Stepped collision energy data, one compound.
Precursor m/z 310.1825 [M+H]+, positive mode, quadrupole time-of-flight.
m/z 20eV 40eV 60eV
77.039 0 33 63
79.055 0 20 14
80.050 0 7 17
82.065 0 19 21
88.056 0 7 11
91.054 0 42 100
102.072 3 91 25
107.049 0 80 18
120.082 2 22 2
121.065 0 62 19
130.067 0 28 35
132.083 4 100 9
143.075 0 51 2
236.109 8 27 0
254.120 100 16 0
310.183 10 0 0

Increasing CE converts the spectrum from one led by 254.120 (C13H17FNO3+) to one led by 91.054 (C7H7+).
FRAGMENTS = 254.120 C13H17FNO3+; 236.109 C13H15FNO2+; 143.075 C7H10FNO+; 132.083 C6H11FNO+; 130.067 C6H9FNO+; 120.082 C5H11FNO+; 107.049 C7H7O+; 102.072 C5H9FN+
FORMULA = C17H24FNO3
SMILES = CC(C)(C)c1ccccc1OCC(=O)N1CC(F)CC1CO
